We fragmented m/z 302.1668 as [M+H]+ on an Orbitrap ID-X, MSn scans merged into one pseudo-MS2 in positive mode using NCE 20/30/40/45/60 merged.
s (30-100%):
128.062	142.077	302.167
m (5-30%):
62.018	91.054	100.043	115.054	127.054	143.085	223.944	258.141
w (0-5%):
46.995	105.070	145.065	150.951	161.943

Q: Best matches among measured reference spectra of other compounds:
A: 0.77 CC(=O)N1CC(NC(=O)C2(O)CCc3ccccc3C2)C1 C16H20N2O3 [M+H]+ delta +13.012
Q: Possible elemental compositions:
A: C19H24ClN (-0.7 ppm), C17H20FN3O (+1.6 ppm), C14H21F2N3O2 (-2.2 ppm), C7H18F3N9O (+2.9 ppm); 9 CHNOPSFCl formulas within 5 ppm
Q: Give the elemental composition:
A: C17H20FN3O
Q: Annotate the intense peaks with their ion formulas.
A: 258.141 C15H17FN3+; 143.085 C11H11+; 142.077 C6H9FN3+; 128.062 C5H7FN3+; 127.054 C10H7+; 115.054 C9H7+; 105.070 C8H9+; 91.054 C7H7+
Q: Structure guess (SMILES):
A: CCc1ncnc(NCC2(c3ccccc3)CC(O)C2)c1F
